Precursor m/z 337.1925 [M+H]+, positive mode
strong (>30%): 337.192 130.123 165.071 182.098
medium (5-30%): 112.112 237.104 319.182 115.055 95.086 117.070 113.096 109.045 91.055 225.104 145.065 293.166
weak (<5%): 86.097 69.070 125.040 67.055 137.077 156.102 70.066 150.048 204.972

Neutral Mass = 336.1849
Candidate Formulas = C18H25FN2O3 (+0.9 ppm), C14H24N8S (+2.3 ppm), C21H24N2O2 (+4.3 ppm), C17H30ClFO3 (-4.5 ppm); 30 CHNOPSFCl formulas within 10 ppm
Formula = C18H25FN2O3
Name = 1-[(3-cyclopropoxy-2-fluorophenyl)methyl]-3-[(2,5-dimethyloxolan-3-yl)methyl]urea
Smiles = CC1CC(CNC(=O)NCc2cccc(OC3CC3)c2F)C(C)O1
Instrument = Bruker timsTOF Pro 2
Collision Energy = 20/40/60 eV combined
Ccs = 179.6
